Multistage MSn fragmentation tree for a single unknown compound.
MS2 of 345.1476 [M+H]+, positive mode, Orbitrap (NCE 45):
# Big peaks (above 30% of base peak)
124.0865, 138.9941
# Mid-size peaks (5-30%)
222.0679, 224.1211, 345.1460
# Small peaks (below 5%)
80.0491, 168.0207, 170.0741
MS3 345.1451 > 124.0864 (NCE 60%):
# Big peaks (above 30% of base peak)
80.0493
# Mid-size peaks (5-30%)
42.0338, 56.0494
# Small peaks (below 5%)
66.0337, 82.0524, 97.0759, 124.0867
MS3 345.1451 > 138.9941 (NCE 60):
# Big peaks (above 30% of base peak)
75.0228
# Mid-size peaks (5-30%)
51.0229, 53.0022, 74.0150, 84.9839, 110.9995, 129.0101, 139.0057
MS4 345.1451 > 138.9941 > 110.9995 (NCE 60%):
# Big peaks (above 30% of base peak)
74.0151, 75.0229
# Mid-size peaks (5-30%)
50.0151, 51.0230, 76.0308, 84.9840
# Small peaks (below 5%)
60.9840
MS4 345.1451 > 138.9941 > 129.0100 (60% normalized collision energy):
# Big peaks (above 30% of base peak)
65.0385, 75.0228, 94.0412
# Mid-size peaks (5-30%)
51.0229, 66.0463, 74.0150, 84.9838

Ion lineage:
C18H22ClN4O+ -(C12H12ClNO)-> C6H10N3+
C18H22ClN4O+ -(C11H18N4)-> C7H4ClO+ -(CO)-> C6H4Cl+
Deduce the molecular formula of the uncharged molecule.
C18H21ClN4O
Putative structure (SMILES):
Cc1cc(N(C)C2CCN(C(=O)c3cccc(Cl)c3)CC2)ncn1
